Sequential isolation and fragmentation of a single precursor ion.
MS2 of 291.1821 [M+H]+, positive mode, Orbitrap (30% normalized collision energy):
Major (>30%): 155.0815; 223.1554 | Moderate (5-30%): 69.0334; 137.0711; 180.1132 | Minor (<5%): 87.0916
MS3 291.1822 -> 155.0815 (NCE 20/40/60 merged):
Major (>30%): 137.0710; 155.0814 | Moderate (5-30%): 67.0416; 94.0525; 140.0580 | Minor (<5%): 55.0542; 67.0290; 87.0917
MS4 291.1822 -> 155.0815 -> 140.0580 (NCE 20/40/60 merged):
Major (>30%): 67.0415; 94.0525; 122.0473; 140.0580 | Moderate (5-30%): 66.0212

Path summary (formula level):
C15H23N4O2+ -(C8H12N2)-> C7H11N2O2+ -(CH3)-> C6H8N2O2+
{"formula": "C15H22N4O2", "smiles": "CC(C)c1cc(C(=O)N2CCN(C(=O)C3CC3)CC2)n[nH]1"}
